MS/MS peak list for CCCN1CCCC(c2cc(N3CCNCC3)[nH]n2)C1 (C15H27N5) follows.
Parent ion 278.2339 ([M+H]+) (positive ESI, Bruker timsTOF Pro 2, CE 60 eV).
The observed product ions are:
70.067 28 C4H8N+
77.040 10 C6H5+
80.050 8 C5H6N+
93.058 8 C6H7N+
108.055 10 C5H6N3+
110.072 13 C5H8N3+
112.113 100 C7H14N+
121.077 10 C7H9N2+
122.072 38 C6H8N3+
133.077 14 C8H9N2+
136.088 29 C7H10N3+
148.087 11 C8H10N3+
162.103 14 C9H12N3+
164.119 14 C9H14N3+
176.119 22 C10H14N3+
191.128 9 C10H15N4+
